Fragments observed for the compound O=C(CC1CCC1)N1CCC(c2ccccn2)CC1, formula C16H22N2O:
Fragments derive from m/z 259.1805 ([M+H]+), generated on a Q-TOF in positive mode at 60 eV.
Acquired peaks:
dominant	117.058, 118.066, 130.066, 131.074, 146.097
intermediate	91.055, 92.050, 106.066, 120.082, 144.082, 161.108
minor	90.047
CCS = 160.5
